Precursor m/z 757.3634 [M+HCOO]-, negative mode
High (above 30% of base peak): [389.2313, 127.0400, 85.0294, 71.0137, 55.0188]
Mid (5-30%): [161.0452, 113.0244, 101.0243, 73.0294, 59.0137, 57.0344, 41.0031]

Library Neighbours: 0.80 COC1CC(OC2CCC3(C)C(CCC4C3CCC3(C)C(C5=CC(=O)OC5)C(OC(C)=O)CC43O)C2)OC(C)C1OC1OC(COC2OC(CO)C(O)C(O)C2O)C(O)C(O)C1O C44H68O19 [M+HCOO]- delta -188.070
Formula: C36H56O14
Fragments: 389.2313 C23H33O5-, 127.0400 C6H7O3-, 113.0244 C5H5O3-, 101.0243 C4H5O3-, 85.0294 C4H5O2-, 71.0137 C3H3O2-, 57.0344 C3H5O-, 55.0188 C3H3O-
Class: Steroid lactones
Np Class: Terpenoids > Steroids
Groups: lactone; alcohol; methoxy; glycoside; steroid-type tetracycle
Smiles: COC1C(O)C(OC2CC(O)C3(C)C(CCC4C3CCC3(C)C(C5=CC(=O)OC5)CCC43O)C2)OC(C)C1OC1OC(CO)C(O)C(O)C1O
Name: Acobioside a
Reported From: Acokanthera oblongifolia
Instrument: Orbitrap ID-X, MSn scans merged into one pseudo-MS2
Collision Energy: NCE 20/30/40/60 merged
